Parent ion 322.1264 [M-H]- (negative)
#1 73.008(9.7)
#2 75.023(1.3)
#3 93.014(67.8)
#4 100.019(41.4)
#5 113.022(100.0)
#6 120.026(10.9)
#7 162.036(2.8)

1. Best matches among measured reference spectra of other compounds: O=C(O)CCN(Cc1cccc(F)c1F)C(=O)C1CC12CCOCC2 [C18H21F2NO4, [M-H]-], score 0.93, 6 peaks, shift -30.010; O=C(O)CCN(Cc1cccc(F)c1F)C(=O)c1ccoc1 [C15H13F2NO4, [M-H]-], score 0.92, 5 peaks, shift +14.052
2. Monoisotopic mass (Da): 323.1333
3. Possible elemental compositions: C17H19F2NO3 (+1.2 ppm), C11H21N3O8 (+2.5 ppm), C11H21F4NO5 (-5.9 ppm); 37 CHNOPSFCl formulas within 10 ppm
4. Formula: C17H19F2NO3
5. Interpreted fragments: 120.026 C7H3FN-; 113.022 C6H3F2-; 93.014 C6H2F-; 73.008 C6H-
6. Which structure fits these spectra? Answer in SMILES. O=C(O)CCN(Cc1cccc(F)c1F)C(=O)C1C2CCCC21
7. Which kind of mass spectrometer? Bruker timsTOF Pro 2
8. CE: 60 eV
9. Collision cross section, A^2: 186.2
